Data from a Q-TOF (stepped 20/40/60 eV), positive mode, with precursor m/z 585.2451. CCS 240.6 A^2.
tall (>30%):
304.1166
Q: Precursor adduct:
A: [2M+Na]+
Q: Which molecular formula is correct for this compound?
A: C15H15N5O
Q: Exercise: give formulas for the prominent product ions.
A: 304.1166 C15H15N5NaO+
